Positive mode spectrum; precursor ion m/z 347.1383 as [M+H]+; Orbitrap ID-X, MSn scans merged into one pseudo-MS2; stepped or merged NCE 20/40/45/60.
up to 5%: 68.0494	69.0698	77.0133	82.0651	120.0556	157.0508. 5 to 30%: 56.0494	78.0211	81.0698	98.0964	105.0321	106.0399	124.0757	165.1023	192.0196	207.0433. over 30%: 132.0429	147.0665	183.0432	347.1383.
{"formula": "C16H19ClN6O", "fragments": "207.0433 C9H8ClN4+, 183.0432 C7H8ClN4+, 147.0665 C7H7N4+, 132.0429 C6H4N4+, 98.0964 C6H12N+, 81.0698 C6H9+, 78.0211 C4H2N2+, 56.0494 C3H6N+", "groups": "amide; nitrile; piperidine; pyrimidine; aryl chloride", "smiles": "CC1CCN(C(=O)CC#N)CC1N(C)c1nc(Cl)nc2[nH]ccc12"}
